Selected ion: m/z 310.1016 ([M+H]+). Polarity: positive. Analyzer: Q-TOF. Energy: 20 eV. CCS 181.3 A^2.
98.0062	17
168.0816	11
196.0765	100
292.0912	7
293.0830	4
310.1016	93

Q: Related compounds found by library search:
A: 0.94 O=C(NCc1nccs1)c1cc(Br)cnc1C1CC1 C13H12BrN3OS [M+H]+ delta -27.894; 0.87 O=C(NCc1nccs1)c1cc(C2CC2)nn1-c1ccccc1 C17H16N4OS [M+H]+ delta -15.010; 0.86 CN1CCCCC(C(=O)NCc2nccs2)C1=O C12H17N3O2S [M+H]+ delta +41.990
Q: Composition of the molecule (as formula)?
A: C17H15N3OS
Q: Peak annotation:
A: 292.0912 C17H14N3S+, 196.0765 C13H10NO+, 168.0816 C12H10N+, 98.0062 C4H4NS+
Q: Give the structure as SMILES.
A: Cc1ccc(-c2cncc(C(=O)NCc3cscn3)c2)cc1
Q: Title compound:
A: 5-(4-methylphenyl)-N-[(1,3-thiazol-4-yl)methyl]pyridine-3-carboxamide
